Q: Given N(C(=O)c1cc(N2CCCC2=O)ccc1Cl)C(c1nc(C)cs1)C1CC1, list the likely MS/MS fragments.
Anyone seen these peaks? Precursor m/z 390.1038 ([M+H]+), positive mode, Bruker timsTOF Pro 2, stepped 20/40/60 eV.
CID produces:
tall, >30%: 152.0533. medium, 5-30%: 390.1051 / 150.0377 / 137.0298. short, <5%: 222.0319 / 119.0733 / 112.0219.
